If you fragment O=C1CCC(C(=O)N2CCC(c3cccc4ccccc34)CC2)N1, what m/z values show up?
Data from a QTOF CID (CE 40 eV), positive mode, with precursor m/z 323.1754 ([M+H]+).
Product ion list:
strong (>30%): 84.045 84.082 212.144
